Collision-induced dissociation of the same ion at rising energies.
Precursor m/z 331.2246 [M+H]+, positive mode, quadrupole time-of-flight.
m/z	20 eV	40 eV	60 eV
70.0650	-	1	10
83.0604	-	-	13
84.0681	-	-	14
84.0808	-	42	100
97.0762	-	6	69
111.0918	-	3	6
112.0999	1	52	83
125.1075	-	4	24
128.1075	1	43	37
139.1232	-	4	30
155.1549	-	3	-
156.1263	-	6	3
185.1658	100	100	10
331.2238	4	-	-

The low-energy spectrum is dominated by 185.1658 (C10H21N2O+), the high-energy spectrum by 84.0808 (C5H10N+).
Question: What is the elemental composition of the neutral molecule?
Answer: C17H26N6O
Question: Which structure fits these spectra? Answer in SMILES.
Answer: CCC(CO)N1CCN(C(C)c2nnnn2-c2ccccc2)CC1
